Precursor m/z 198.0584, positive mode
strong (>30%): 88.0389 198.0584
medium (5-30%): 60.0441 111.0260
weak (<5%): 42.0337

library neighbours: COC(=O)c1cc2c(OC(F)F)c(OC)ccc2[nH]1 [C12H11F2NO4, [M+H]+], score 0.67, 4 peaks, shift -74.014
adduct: [M+H]+
candidate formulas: C9H11NO2S (+0.4 ppm), C7H5F2N5 (-0.9 ppm), C4H12ClN5S (+4.7 ppm)
formula: C9H11NO2S
smiles: O=C(O)CN1CCc2sccc2C1
instrument: Orbitrap ID-X
collision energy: NCE 20%
